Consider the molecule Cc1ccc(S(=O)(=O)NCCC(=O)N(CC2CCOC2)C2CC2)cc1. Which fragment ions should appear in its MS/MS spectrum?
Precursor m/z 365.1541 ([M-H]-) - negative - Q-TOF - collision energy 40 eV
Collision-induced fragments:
79.9797 (0.03) <H2NO2S->
98.0601 (0.08) <C5H8NO->
142.0872 (1.00) <C7H12NO2->
170.0280 (0.18) <C7H8NO2S->
182.1196 (0.06) <C10H16NO2->
CCS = 188.6
